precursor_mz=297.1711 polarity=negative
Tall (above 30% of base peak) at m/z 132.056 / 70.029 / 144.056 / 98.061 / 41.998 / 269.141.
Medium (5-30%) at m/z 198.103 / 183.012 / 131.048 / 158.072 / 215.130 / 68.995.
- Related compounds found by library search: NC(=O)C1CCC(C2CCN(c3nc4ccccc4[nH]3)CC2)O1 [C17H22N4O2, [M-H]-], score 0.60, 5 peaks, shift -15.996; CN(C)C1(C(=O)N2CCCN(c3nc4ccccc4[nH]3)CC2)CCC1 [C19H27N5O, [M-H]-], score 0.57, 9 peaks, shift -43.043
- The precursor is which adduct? [M-H]-
- Best-fit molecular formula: C17H22N4O
- Major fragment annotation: 269.141 C15H17N4O-, 198.103 C12H12N3-, 144.056 C8H6N3-, 132.056 C7H6N3-, 131.048 C7H5N3-, 98.061 C5H8NO-, 70.029 C3H4NO-, 41.998 CNO-
- Which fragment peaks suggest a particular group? 41.998 = cyanate
- Double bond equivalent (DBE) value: 9
- Proposed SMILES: O=C(NC1CCN(c2nc3ccccc3[nH]2)CC1)C1CCC1
- MS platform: Orbitrap ID-X
- Energy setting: NCE 60%
